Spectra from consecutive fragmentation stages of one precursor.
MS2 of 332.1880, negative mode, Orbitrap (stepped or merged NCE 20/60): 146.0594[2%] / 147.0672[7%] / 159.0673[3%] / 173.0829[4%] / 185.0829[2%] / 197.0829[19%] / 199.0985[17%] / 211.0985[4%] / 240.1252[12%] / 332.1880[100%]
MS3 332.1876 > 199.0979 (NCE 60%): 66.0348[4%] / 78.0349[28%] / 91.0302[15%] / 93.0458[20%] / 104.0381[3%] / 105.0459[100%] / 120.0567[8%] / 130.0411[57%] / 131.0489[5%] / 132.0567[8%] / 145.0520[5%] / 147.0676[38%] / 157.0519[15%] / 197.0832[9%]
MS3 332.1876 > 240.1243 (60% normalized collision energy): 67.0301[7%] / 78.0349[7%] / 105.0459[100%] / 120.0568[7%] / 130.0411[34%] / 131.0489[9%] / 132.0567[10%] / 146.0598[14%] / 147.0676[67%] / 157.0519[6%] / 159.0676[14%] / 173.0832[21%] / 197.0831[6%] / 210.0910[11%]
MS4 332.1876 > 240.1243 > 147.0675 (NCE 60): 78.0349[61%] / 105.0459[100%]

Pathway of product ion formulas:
C20H22N5- -(C9H11N)-> C11H11N4-
C20H22N5- -(C7H8)-> C13H14N5- -(C6H7N)-> C7H7N4-
Which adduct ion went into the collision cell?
[M-H]-
Which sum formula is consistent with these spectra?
C20H23N5
Identify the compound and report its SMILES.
Cc1cc2ncnc(N3CC4CN(Cc5ccccc5)CC4C3)c2[nH]1
